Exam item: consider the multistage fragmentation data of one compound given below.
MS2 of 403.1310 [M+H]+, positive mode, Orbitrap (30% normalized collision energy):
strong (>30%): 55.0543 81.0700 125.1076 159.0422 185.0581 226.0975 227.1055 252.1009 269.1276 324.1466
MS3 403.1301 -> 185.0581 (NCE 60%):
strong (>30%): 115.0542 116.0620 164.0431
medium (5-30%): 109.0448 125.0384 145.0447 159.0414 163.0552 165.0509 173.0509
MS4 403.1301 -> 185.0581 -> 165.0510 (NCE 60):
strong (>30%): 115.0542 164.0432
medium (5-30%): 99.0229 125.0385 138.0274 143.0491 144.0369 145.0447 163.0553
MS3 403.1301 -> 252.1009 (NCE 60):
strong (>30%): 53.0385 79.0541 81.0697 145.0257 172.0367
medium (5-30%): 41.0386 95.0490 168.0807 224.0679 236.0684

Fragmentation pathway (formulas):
C18H22F3N2O3S+ -(C8H14N2O3S)-> C10H8F3+ -(FH)-> C10H7F2+
Formula: C18H21F3N2O3S
Smiles: CC(c1nc(C2(c3cccc(C(F)(F)F)c3)CCCCC2)no1)S(C)(=O)=O
Name: 5-(1-methanesulfonylethyl)-3-{1-[3-(trifluoromethyl)phenyl]cyclohexyl}-1,2,4-oxadiazole
